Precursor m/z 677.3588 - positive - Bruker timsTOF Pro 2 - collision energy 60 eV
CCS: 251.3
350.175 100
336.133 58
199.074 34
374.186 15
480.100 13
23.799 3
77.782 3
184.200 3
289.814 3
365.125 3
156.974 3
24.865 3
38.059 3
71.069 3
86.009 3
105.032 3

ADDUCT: [2M+Na]+
FORMULA: C20H25NO3
PRECURSOR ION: C40H50N2NaO6+
SMILES: COc1ccc2cccc(CC(=O)NC3CCC(CO)CC3)c2c1
